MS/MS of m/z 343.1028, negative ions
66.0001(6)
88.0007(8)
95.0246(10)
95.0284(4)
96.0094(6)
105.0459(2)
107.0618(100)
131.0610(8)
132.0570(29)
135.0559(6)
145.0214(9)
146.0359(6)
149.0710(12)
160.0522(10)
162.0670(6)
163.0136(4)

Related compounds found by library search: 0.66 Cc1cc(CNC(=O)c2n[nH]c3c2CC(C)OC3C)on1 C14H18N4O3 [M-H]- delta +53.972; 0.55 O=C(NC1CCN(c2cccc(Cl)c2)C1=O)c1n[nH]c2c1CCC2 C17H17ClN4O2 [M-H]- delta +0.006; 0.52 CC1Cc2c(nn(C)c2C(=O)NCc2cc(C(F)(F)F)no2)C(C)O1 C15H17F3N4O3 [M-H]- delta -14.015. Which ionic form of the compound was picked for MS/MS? [M-H]-. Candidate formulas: C14H15F3N4O3 (+1.3 ppm), C15H20O9 (-1.9 ppm), C22H14F2N2 (-7.1 ppm), C14H21ClN4O2S (+7.9 ppm), C12H23ClFN2O4P (+9.5 ppm); 83 CHNOPSFCl formulas within 10 ppm. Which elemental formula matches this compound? C14H15F3N4O3. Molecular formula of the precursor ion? C14H14F3N4O3-. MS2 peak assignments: 149.0710 C8H9N2O-, 132.0570 C7H6N3-, 107.0618 C6H7N2-. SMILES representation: CC1Cc2c(C(=O)NCc3cc(C(F)(F)F)no3)n[nH]c2C(C)O1. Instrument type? Bruker timsTOF Pro 2. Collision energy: 60 eV. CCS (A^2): 179.0.
